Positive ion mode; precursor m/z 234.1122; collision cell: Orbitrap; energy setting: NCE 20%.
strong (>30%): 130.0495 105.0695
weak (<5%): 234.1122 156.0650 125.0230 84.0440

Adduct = [M+H]+
Formula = C13H15NO3
Groups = carboxylic acid; lactam; benzene ring
Smiles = CC(c1ccccc1)N1CC(C(=O)O)CC1=O
